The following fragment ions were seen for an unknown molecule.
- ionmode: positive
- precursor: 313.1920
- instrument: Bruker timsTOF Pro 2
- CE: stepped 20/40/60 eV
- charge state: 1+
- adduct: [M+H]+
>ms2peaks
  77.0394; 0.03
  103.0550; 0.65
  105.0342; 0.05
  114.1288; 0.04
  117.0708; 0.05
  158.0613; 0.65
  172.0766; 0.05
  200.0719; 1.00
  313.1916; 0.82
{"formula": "C19H24N2O2", "smiles": "CC1CC(C)(C)CN1C(=O)CCc1ncc(-c2ccccc2)o1"}
